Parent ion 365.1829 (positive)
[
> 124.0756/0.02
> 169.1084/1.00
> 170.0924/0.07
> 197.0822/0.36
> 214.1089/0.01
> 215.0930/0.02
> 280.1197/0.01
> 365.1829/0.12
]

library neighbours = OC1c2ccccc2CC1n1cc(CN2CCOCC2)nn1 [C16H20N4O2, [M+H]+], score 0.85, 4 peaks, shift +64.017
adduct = [M+H]+
formula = C18H20N8O
fragments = 197.0822 C11H9N4+; 169.1084 C7H13N4O+
groups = amide, benzene ring, pyrazole
smiles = Cc1c(C(=O)Nc2[nH]nc3c2c(-c2ccccc2)nn3C)nnn1C(C)C
instrument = Orbitrap ID-X
collision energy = NCE 15
